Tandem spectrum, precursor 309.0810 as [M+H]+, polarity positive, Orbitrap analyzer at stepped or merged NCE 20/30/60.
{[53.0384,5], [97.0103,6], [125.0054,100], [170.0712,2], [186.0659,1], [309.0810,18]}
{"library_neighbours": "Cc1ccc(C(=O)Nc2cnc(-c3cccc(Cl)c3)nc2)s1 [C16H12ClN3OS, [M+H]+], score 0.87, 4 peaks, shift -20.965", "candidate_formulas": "C10H17ClF4N2S (0.0 ppm), C16H18ClO2P (+1.4 ppm), C10H11F3N4O4 (+1.6 ppm), C16H12N4OS (+1.8 ppm), C8H16F4N4S2 (-5.0 ppm); 31 CHNOPSFCl formulas within 5 ppm", "formula": "C16H12N4OS", "smiles": "Cc1ccc(-c2nc(-c3cccc(-c4ccn[nH]4)c3)no2)s1", "name": "5-(5-METHYLTHIOPHEN-2-YL)-3-[3-(1H-PYRAZOL-5-YL)PHENYL]-1,2,4-OXADIAZOLE"}
